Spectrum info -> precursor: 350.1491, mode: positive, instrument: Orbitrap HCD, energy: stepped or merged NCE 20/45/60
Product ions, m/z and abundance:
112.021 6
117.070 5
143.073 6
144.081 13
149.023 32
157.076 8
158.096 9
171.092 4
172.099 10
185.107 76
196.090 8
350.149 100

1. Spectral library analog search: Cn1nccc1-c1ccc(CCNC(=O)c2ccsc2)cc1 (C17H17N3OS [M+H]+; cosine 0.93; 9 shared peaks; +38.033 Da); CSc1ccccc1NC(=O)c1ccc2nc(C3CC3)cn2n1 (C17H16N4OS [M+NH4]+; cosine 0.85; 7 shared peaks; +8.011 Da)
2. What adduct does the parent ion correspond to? [M+H]+
3. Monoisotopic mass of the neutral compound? 349.1426
4. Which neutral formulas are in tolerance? C20H19N3O3 (-2.3 ppm), C13H24N3O6P (+4.4 ppm), C18H18F3N3O (+4.7 ppm); 32 CHNOPSFCl formulas within 5 ppm
5. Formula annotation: C20H19N3O3
6. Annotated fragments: 185.107 C12H13N2+, 172.099 C11H12N2+, 171.092 C11H11N2+, 157.076 C10H9N2+, 149.023 C8H5O3+
7. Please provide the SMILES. Cn1nccc1-c1ccc(CCNC(=O)c2ccc3c(c2)OCO3)cc1
